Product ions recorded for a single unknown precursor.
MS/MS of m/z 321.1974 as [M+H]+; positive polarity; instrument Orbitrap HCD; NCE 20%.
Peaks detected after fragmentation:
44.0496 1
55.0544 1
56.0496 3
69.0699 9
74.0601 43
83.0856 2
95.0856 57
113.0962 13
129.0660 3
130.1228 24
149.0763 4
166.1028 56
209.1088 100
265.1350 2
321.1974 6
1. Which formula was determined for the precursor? C18H26FN2O2+
2. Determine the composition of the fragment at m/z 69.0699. C5H9+
3. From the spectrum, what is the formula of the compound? C18H25FN2O2
4. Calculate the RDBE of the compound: 7
5. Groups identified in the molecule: urea; benzene ring; aryl fluoride
6. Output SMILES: CC1(C)CC(NC(=O)NCC2(c3ccc(F)cc3)CC2)CCO1
